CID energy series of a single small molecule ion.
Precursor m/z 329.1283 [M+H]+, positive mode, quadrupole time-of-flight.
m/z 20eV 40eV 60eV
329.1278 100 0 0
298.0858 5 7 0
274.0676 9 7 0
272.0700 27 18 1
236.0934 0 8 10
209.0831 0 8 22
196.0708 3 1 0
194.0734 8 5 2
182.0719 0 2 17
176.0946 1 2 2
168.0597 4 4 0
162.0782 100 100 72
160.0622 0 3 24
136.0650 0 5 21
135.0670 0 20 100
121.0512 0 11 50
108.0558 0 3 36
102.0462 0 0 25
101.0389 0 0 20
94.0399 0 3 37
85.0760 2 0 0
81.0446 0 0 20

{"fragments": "272.0700 C13H11ClN5+, 209.0831 C11H14ClN2+, 162.0782 C7H8N5+, 160.0622 C7H6N5+, 121.0512 C5H5N4+, 102.0462 C8H6+, 101.0389 C8H5+", "formula": "C16H17ClN6", "smiles": "CN1CCN(c2nccn3cnnc23)CC1c1ccccc1Cl"}
